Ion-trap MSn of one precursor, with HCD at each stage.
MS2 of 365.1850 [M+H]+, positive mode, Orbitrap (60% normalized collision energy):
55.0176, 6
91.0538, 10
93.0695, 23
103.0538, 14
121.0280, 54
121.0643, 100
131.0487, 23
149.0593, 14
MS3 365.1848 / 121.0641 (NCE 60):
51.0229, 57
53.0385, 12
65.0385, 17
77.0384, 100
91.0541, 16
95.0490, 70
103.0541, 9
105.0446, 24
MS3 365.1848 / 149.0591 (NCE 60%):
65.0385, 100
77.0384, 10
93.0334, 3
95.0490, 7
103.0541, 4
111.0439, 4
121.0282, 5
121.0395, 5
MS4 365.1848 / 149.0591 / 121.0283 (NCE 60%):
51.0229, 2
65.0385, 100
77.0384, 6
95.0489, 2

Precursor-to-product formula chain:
C22H25N2O3+, minus C14H16N2O2 gives C8H9O+
C22H25N2O3+, minus C13H16N2O gives C9H9O2+, minus C2H4 gives C7H5O2+
Formula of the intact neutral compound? C22H24N2O3
Proposed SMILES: CCOc1ccccc1C(=O)Nc1ccc2c(c1)CCCN2C(=O)C1CC1
